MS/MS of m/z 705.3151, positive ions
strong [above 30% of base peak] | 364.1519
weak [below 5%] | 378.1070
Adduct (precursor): [2M+Na]+. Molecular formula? C20H23NO4. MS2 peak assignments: 364.1519 C20H23NNaO4+. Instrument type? Bruker timsTOF Pro 2. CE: 40 eV. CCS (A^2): 266.1.
